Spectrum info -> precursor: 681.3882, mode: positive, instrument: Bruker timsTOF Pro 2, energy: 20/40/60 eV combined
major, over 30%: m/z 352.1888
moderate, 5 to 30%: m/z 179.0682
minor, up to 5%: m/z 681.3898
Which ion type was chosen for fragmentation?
[2M+Na]+
Monoisotopic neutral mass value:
329.1991
Anyone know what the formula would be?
C20H27NO3
Precursor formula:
C40H54N2NaO6+
Main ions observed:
352.1888 C20H27NNaO3+; 179.0682 C8H12NaO3+
Predicted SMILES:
CC(C)CC(CC(=O)O)C(=O)N1CC2CC(c3ccccc3)C2C1
